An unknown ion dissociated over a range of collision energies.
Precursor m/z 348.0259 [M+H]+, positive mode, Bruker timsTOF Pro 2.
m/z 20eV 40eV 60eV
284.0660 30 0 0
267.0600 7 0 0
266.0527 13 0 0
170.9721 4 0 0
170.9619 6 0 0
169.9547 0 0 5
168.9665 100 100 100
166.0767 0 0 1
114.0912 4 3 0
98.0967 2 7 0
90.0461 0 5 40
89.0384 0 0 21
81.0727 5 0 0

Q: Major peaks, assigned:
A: 90.0461 C7H6+, 89.0384 C7H5+
Q: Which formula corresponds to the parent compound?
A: C13H18BrNO3S
Q: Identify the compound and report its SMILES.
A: S(=O)(=O)(Cc1ccc(Br)cc1)NC1CCCCC1O
